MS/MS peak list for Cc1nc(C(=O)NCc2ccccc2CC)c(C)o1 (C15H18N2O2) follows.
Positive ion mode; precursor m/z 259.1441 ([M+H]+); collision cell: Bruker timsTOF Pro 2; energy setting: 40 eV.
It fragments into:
77.039 6 (C6H5+);
79.055 3 (C6H7+);
91.055 48 (C7H7+);
93.070 10 (C7H9+);
103.055 13 (C8H7+);
104.063 10 (C8H8+);
115.054 6 (C9H7+);
117.071 43 (C9H9+);
119.086 100 (C9H11+);
124.040 5 (C6H6NO2+);
163.017 2
